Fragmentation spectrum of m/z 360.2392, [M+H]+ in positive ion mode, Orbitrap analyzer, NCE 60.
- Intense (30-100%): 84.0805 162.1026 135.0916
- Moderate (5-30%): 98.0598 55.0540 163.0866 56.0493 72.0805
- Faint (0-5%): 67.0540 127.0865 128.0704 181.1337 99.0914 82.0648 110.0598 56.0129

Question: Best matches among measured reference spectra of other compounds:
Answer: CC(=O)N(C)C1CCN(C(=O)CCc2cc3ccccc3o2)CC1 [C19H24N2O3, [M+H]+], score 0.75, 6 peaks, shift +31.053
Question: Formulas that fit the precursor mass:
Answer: C19H29N5O2 (-0.6 ppm), C11H31ClFN9O (-1.4 ppm), C18H33NO6 (+3.2 ppm); 10 CHNOPSFCl formulas within 5 ppm
Question: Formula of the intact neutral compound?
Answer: C19H29N5O2
Question: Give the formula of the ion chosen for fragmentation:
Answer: C19H30N5O2+
Question: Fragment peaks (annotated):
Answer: 162.1026 C9H12N3+, 135.0916 C8H11N2+, 84.0805 C5H10N+
Question: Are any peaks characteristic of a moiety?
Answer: 84.0805 = tetrahydropyridinium (piperidine type)
Question: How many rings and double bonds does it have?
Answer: 8
Question: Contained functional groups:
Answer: amide, urea, piperidine, pyrrolidine, pyrazole
Question: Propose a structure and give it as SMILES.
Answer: O=C(Cc1n[nH]c2c1CCCC2)NC1CCCN(C(=O)N2CCCC2)C1
